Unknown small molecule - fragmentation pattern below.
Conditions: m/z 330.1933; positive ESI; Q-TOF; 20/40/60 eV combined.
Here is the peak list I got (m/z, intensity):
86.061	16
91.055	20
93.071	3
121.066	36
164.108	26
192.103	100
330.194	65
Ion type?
[M+H]+
Elemental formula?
C17H23N5O2
Annotated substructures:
amide; secondary amine; benzene ring
2D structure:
CN(C)C(=O)COc1ccccc1CNC1CCc2ncnn2C1
